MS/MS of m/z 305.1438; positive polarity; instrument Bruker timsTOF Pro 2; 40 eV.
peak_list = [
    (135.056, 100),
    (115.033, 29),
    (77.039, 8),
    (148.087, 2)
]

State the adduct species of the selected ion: [M+H]+. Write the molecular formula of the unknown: C15H20N4OS. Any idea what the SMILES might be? CN(C(=O)c1cc(C2CC2)n(C(C)(C)C)n1)c1nccs1.
